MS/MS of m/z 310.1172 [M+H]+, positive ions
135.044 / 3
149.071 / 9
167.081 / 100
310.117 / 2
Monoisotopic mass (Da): 309.1089
Formulas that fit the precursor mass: C12H24ClN3S2 (-0.3 ppm), C10H12FN9O2 (+0.4 ppm), C9H19N5O5S (-2.5 ppm), C15H14F3N3O (+3.3 ppm); 21 CHNOPSFCl formulas within 5 ppm
From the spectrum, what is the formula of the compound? C15H14F3N3O
Connectivity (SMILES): O=C(Nc1ccc(C(F)(F)F)cc1)c1cn2c(n1)CCCC2
Compound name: N-[4-(TRIFLUOROMETHYL)PHENYL]-5H,6H,7H,8H-IMIDAZO[1,2-A]PYRIDINE-2-CARBOXAMIDE
Instrument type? Orbitrap ID-X
Which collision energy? NCE 30%
